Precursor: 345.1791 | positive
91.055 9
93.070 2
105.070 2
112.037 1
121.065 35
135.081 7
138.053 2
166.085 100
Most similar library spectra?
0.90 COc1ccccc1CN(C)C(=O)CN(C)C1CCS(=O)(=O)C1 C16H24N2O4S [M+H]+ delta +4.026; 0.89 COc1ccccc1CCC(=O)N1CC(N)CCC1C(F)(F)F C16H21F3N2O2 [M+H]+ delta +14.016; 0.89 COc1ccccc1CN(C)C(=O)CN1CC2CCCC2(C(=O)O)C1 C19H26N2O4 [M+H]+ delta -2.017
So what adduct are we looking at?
[M+H]+
Candidate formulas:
C18H27F2O2P (+0.4 ppm), C17H23F3N2O2 (+1.9 ppm), C12H24ClF3N6 (+4.4 ppm), C14H30ClFN2O2S (+5.1 ppm), C11H26ClFN6O3 (-6.0 ppm); 51 CHNOPSFCl formulas within 10 ppm
Elemental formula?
C17H23F3N2O2
Structure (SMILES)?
COc1ccccc1CCC(=O)NC1CCC(C(F)(F)F)N(C)C1
Instrument:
Bruker timsTOF Pro 2
Energy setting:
40 eV
Collision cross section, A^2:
170.3
